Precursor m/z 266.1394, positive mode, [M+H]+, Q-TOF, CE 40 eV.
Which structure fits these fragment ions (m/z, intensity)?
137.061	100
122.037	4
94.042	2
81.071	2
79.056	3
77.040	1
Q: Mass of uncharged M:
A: 265.1314
Q: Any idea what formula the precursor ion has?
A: C14H20NO4+
Q: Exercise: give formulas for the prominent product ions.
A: 137.061 C8H9O2+, 122.037 C7H6O2+, 79.056 C6H7+
Q: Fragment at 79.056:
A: C6H7+
Q: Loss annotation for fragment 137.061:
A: C6H11NO2
Q: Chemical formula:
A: C14H19NO4
Q: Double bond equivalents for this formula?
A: 6
Q: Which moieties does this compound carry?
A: carboxylic acid; amide; pyrrolidine; furan
Q: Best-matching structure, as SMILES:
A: Cc1cc(CC)oc1C(=O)N1CCC(C)(C(=O)O)C1
Q: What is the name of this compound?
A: 1-(5-ethyl-3-methylfuran-2-carbonyl)-3-methylpyrrolidine-3-carboxylic acid
